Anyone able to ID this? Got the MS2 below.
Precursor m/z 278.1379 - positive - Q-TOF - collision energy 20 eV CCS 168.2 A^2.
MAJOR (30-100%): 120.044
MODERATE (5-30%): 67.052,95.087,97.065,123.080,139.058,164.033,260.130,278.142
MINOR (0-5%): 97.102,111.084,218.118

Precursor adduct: [M+H]+. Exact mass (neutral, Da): 277.1314. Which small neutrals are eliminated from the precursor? H2O (water) to 260.130. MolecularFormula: C15H19NO4. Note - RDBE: 7. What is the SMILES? O=C(CCC1CCOCC1)Nc1ccc(C(=O)O)cc1.
